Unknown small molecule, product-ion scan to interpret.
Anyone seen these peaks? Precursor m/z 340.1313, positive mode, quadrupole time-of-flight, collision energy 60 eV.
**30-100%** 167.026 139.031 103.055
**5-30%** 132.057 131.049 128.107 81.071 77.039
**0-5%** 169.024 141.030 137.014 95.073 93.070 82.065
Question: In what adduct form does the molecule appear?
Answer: [M+H]+
Question: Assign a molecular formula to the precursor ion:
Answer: C17H23ClNO4+
Question: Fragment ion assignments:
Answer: 167.026 C9H8ClO+; 139.031 C8H8Cl+; 103.055 C8H7+
Question: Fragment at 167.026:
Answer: C9H8ClO+
Question: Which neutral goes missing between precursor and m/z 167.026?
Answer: C8H15NO3
Question: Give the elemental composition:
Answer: C17H22ClNO4
Question: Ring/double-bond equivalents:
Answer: 7
Question: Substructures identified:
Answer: amide; alcohol; benzene ring; aryl chloride
Question: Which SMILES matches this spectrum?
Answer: O=C(Cc1cc(Cl)cc2c1OCC2)NCC(O)C1CCOCC1
